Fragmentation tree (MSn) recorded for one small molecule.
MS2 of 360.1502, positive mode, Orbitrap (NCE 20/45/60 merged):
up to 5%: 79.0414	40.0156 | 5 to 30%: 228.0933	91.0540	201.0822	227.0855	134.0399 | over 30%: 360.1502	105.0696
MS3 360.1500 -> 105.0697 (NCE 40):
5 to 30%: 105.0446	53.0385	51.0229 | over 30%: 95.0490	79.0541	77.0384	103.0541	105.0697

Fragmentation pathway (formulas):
C22H19FN3O+ -(C14H10FN3O)-> C8H9+
- Precursor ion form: [M+H]+
- Top-ranked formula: C22H18FN3O
- Tentative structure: O=C(CCc1ccccc1)Nc1c(-c2ccc(F)cc2)nc2ccccn12
